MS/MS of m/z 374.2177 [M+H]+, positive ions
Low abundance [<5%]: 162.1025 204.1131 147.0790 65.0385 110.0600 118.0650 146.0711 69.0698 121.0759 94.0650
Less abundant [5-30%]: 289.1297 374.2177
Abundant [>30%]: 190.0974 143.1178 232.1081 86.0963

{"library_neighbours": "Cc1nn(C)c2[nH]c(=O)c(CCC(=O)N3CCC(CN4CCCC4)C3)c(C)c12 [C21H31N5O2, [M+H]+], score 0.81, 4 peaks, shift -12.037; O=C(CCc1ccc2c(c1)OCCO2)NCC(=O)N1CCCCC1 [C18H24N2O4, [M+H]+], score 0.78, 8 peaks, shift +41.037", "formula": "C19H27N5O3", "groups": "amide, pyridine, piperidine, pyrazole", "smiles": "Cc1nn(C)c2[nH]c(=O)c(CCC(=O)NCC(=O)N3CCCCC3)c(C)c12", "instrument": "Orbitrap ID-X, MSn scans merged into one pseudo-MS2", "collision_energy": "merged NCE 15/20/40/60"}
